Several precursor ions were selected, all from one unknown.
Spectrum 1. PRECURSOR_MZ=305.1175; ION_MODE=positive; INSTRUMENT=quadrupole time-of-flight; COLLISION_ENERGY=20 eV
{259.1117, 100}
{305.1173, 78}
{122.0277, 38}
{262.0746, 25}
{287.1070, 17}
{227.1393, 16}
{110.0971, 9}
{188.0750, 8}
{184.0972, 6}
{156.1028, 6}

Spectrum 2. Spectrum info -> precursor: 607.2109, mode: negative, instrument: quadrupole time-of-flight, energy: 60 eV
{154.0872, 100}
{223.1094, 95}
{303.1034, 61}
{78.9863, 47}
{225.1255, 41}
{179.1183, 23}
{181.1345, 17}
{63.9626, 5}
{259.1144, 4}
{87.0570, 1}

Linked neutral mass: 304.1102 from 305.1175 as [M+H]+; 304.1091 from 607.2109 as [2M-H]-
{"formula": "C12H20N2O5S", "fragments": "from the [M+H]+ precursor, 287.1070 C12H19N2O4S+, 262.0746 C10H16NO5S+, 259.1117 C11H19N2O3S+, 227.1393 C11H19N2O3+, 122.0277 C3H8NO2S+", "smiles": "CN(CC(=O)N1CC2CCCC2(C(=O)O)C1)S(C)(=O)=O"}
